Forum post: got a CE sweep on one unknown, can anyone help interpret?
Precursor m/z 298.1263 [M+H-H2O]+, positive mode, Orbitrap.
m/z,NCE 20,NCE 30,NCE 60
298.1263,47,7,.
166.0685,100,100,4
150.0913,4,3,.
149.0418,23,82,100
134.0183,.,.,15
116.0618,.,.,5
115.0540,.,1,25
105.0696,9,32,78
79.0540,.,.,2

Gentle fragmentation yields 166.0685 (C9H12NS+) as the main ion, while stronger fragmentation makes 149.0418 (C9H9S+) the main ion.
1. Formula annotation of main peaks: 166.0685 C9H12NS+, 149.0418 C9H9S+, 134.0183 C8H6S+, 115.0540 C9H7+, 105.0696 C8H9+
2. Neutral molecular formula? C18H21NO2S
3. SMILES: c12ccsc1CCCC2(O)CNC(=O)Cc1cccc(C)c1
